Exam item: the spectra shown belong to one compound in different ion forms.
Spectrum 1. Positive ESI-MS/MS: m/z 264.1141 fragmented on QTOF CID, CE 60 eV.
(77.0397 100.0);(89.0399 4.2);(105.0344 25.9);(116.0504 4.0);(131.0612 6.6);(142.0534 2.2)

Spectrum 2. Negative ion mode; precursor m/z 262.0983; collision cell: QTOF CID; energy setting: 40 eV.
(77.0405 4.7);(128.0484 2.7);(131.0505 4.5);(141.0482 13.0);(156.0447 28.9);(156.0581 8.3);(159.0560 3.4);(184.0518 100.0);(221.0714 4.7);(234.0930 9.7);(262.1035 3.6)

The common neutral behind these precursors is 263.1068 from 264.1141 as [M+H]+, 263.1056 from 262.0983 as [M-H]-.
- What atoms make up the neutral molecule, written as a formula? C16H13N3O
- Product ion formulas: from the [M+H]+ precursor, 105.0344 C7H5O+; 89.0399 C7H5+; 77.0397 C6H5+
- Tentative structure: c1cc(NC(=O)c2ccccc2)ccc1-c1cc[nH]n1
- Chemical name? N-[4-(1H-pyrazol-3-yl)phenyl]benzamide
